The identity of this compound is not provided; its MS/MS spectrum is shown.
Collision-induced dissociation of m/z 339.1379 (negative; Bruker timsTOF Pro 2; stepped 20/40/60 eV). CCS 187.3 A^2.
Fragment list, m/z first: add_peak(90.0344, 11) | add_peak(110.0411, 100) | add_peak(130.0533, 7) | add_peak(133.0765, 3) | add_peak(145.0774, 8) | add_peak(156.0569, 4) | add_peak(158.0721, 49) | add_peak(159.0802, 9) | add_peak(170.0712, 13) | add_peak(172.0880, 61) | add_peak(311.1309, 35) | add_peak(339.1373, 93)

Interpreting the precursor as [M-H]- gives M = 339.1379 + 1.0073, i.e. 340.1452 Da.
Of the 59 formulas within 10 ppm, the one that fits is C17H17FN6O (+1.1 ppm, RDBE 12).
Interpretation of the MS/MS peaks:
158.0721 C9H8N3-, loss of C8H8FN3O
156.0569 C9H6N3-, loss of C8H10FN3O
145.0774 C9H9N2-, loss of C8H7FN4O
133.0765 C8H9N2-, loss of C9H7FN4O
110.0411 C6H5FN-, loss of C11H11N5O
90.0344 C6H4N-, loss of C11H12FN5O
Cleavage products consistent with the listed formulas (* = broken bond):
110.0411 *Nc1cccc(F)c1
90.0344 *Nc1cccc(*)c1
These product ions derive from Cc1ccc(NCC(=O)Nc2cccc(F)c2)cc1-n1nnnc1C, molecular formula C17H17FN6O.
